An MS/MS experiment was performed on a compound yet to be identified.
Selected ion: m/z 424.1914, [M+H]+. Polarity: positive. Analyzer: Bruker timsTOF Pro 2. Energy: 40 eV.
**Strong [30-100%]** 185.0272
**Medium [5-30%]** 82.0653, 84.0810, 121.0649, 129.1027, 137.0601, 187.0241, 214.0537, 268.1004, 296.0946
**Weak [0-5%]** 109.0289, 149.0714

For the [M+H]+ case the neutral comes to 424.1914 - 1.0073 = 423.1841 Da.
Against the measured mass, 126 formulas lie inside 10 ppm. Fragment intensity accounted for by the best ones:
C21H25N7OS 0.0 ppm, 97%
C13H29N9O3S2 +1.5 ppm, 100%
C18H23F2N7O3 +2.6 ppm, 97%
C16H29N3O10 -2.8 ppm, 98%
C20H29N3O5S +3.1 ppm, 100%
Fragment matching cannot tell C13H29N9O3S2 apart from C20H29N3O5S; the correct formula is C20H29N3O5S (+3.1 ppm, RDBE 8).
Interpretation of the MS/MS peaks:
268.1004 C13H18NO3S+, loss of C7H12N2O2
214.0537 C9H12NO3S+, loss of C11H18N2O2
185.0272 C8H9O3S+, loss of C12H21N3O2
129.1027 C6H13N2O+, loss of C14H17NO4S
121.0649 C8H9O+, loss of C12H21N3O4S
All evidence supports C20H29N3O5S with the connectivity CCOc1ccc(S(=O)(=O)N2CCC(C(=O)NC3C(=O)NCCC3C)CC2)cc1.
